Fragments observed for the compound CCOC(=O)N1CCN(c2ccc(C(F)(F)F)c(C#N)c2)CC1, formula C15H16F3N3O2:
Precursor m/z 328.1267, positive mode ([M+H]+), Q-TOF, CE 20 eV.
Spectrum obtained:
# strong, >30%
256.1065 [C12H13F3N3+] 328.1272 [C15H17F3N3O2+]
# medium, 5-30%
282.0857 [C13H11F3N3O+] 236.1002 216.0938 284.1374 [C14H17F3N3+] 257.0543
# weak, <5%
234.0842 [C12H10F2N3+] 285.0853 [C13H12F3N2O2+] 213.0640 [C10H8F3N2+] 237.0476 254.0908 [C12H11F3N3+] 308.1212 [C15H16F2N3O2+]
